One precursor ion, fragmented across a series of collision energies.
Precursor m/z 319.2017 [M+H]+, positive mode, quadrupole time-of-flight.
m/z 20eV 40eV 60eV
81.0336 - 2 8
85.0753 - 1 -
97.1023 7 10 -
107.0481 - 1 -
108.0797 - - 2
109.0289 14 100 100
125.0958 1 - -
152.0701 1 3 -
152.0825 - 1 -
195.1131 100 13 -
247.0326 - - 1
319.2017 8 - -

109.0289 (C6H5O2+) becomes the base peak at high energy, while 195.1131 (C10H15N2O2+) holds that role at low energy.
1. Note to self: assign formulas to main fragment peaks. 195.1131 C10H15N2O2+; 109.0289 C6H5O2+
2. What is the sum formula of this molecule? C18H26N2O3
3. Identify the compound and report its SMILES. Cc1cc(C(=O)N2CCN(C(=O)CC3CCCCC3)CC2)co1
